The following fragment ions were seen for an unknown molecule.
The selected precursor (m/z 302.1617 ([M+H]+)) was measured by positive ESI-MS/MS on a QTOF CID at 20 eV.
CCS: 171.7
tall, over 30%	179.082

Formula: C15H19N5O2
Smiles: CN(CCn1cnnc1)C(=O)c1ccnc(OC2CCC2)c1
Name: 2-cyclobutoxy-N-methyl-N-[2-(4H-1,2,4-triazol-4-yl)ethyl]pyridine-4-carboxamide
